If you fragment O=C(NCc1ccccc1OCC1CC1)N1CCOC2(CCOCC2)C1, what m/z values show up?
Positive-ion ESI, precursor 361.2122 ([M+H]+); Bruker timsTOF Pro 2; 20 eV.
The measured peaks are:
- above 30% of base peak: 161.0969 [C11H13O+] 201.1243 [C9H17N2O3+] 307.1662 [C16H23N2O4+] 361.2129 [C20H29N2O4+]
- 5-30%: 107.0503 [C7H7O+] 119.0501 [C8H7O+] 133.0658 [C9H9O+] 158.1186 [C8H16NO2+] 184.0980 [C9H14NO3+] 213.1242 [C10H17N2O3+] 255.1710 319.1657 [C17H23N2O4+]
- below 5%: 91.0552 [C7H7+] 212.1655
CCS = 190.0
